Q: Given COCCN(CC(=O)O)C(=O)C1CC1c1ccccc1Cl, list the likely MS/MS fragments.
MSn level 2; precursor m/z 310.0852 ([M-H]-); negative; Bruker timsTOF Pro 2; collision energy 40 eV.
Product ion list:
177.012; 100 [C10H6ClO-] | 96.045; 41 [C5H6NO-] | 208.051; 16 | 177.007; 14 | 192.028; 3
